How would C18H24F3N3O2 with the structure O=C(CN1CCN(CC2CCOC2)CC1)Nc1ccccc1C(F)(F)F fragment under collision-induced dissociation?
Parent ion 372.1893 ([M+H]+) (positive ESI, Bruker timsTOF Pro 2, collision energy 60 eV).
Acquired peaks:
70.0653	41	C4H8N+
83.0603	13	C4H7N2+
97.0763	26	C5H9N2+
98.0841	100	C5H10N2+
111.0920	12	C6H11N2+
113.1073	17	C6H13N2+
168.1261	8	C9H16N2O+
Collision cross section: 182.1
